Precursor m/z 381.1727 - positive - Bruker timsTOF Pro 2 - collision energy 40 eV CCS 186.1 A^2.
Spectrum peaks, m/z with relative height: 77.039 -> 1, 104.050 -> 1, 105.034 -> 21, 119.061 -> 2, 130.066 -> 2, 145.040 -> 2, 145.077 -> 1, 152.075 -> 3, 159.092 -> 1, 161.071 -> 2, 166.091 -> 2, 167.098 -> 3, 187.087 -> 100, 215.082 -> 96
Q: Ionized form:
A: [M+H]+
Q: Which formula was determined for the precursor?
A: C21H22FN4O2+
Q: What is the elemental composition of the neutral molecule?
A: C21H21FN4O2
Q: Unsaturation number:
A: 13
Q: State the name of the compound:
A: 1-(7-fluoro-4-methyl-1,2,3,4-tetrahydroquinoxalin-1-yl)-4-(5-phenyl-1,3,4-oxadiazol-2-yl)butan-1-one
Q: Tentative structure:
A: CN1CCN(C(=O)CCCc2nnc(-c3ccccc3)o2)c2cc(F)ccc21
